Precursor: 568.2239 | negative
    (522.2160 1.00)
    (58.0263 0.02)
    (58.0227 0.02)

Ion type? [M+HCOO]-
Chemical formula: C27H33N5O4S
Neutral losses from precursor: CH2O2 (formic acid from the adduct) to 522.2160
Connectivity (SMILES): Cc1ncsc1-c1ccc(CNC(=O)C2CC(O)CN2C(=O)C(NC(=O)C2(C#N)CC2)C(C)(C)C)cc1
Which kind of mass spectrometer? Orbitrap ID-X
CE: 15% (normalized)
